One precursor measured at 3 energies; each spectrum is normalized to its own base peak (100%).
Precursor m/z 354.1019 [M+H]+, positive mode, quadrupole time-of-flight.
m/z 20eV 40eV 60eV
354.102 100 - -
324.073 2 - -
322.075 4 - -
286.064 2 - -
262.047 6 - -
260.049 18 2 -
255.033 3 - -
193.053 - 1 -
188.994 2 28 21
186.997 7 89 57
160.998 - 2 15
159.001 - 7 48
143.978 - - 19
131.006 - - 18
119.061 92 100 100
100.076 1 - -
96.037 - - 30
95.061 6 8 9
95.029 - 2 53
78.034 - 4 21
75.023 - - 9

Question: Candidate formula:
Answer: C16H17ClFN3O3
Question: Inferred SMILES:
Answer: COc1cc(Cl)c(F)c(C(=O)N2CC(OC)CC2c2ncc[nH]2)c1
